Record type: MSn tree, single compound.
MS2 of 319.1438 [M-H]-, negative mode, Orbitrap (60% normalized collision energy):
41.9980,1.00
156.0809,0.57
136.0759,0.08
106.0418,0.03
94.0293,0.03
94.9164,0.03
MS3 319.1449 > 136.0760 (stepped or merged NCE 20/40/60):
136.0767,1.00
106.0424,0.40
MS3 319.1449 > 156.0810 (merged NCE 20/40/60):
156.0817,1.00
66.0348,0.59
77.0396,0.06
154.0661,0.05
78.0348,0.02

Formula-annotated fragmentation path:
C20H19N2O2- -(C12H9NO)-> C8H10NO-
C20H19N2O2- -(C9H9NO2)-> C11H10N-
formula: C20H20N2O2
smiles: O=C(NCCc1ccc(O)cc1)C(c1ccccc1)n1cccc1
